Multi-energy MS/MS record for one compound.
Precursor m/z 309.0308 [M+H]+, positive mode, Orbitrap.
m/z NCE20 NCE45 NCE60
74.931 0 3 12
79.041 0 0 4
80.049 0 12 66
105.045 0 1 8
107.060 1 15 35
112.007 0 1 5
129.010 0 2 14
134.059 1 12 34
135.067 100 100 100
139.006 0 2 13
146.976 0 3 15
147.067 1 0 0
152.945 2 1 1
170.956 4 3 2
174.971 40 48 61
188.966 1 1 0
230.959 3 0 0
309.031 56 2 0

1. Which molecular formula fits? C13H10Cl2N4O
2. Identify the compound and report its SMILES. Oc1c(Cl)cc(Cl)cc1CNc1ccc2n[nH]nc2c1
